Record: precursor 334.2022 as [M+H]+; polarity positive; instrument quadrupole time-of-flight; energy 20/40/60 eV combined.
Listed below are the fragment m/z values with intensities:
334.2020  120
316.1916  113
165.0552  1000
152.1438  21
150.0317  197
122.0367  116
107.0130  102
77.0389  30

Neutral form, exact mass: 333.1940. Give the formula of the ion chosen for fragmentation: C19H28NO4+. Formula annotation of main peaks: 316.1916 C19H26NO3+, 165.0552 C9H9O3+, 122.0367 C7H6O2+. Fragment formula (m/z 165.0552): C9H9O3+. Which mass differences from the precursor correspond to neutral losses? H2O (water) to 316.1916. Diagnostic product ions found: 77.0389 = phenyl. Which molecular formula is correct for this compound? C19H27NO4. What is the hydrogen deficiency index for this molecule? 7. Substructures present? amide, alcohol, methoxy, benzene ring, pyrrolidine. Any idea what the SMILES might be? COc1cccc(OC)c1C(=O)N1CCCC1C1CCCCC1O.
